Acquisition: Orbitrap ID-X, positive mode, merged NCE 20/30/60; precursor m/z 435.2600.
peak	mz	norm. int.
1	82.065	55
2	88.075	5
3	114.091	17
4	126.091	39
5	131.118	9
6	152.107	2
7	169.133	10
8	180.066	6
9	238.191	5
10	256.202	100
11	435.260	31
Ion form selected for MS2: [M+H]+
Elemental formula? C22H34N4O5
Assign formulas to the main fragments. 256.202 C13H26N3O2+, 169.133 C9H17N2O+, 126.091 C7H12NO+, 114.091 C6H12NO+, 82.065 C5H8N+
SMILES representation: COC(=O)c1c(C)[nH]c(C(=O)N2CCC(CC(=O)NCCN3CCOCC3)CC2)c1C
